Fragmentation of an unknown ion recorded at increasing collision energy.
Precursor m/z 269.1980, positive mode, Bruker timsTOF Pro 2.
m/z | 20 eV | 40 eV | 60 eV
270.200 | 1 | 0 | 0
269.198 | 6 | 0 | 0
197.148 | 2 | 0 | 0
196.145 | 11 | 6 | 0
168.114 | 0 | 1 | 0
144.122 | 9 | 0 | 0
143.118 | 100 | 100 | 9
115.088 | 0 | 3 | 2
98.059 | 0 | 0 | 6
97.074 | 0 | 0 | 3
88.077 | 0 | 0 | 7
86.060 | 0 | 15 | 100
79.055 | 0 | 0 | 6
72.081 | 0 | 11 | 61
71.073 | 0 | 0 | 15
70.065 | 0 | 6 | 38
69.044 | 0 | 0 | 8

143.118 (C7H15N2O+) dominates at low energy and 86.060 (C4H8NO+) at high energy.
1. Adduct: [M+H]+
2. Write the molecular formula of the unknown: C13H24N4O2
3. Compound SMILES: CCNC(=O)CN(CC)Cc1nnc(C(C)(C)C)o1
